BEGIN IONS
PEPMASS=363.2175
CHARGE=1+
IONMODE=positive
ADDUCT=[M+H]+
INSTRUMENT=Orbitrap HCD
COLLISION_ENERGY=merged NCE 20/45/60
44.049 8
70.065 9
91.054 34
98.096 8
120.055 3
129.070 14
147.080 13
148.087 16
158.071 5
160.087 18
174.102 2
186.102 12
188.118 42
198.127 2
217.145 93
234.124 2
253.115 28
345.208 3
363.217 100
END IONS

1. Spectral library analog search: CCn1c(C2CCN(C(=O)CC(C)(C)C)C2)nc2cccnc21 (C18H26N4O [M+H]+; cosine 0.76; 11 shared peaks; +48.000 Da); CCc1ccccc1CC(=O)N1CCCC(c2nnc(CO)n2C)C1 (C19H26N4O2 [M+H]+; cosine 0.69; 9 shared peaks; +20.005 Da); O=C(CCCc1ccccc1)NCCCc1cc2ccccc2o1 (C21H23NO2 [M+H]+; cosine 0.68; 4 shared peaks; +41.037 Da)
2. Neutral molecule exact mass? 362.2107
3. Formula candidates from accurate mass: C18H31FO6 (-0.7 ppm), C14H27F5N4O (-0.8 ppm), C22H26N4O (-1.2 ppm), C15H23FN10 (+3.0 ppm); 18 CHNOPSFCl formulas within 5 ppm
4. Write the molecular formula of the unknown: C22H26N4O
5. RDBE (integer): 12
6. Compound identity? 1-(3-{3-ETHYL-3H-IMIDAZO[4,5-B]PYRIDIN-2-YL}PYRROLIDIN-1-YL)-4-PHENYLBUTAN-1-ONE
7. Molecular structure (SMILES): CCn1c(C2CCN(C(=O)CCCc3ccccc3)C2)nc2cccnc21
